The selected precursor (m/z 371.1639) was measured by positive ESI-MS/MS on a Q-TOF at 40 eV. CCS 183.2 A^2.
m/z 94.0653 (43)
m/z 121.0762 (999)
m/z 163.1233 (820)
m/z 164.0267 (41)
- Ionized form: [M+H]+
- Which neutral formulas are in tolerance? C16H32FO2PS2 (+0.2 ppm), C20H23ClN4O (+1.6 ppm), C11H27N6O4PS (+3.8 ppm), C16H29F2O3PS (+6.3 ppm); 84 CHNOPSFCl formulas within 10 ppm
- Proposed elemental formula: C20H23ClN4O
- What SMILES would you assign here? CC(C)n1cc2c(n1)C(NC(=O)Cc1c[nH]c3cccc(Cl)c13)CCC2
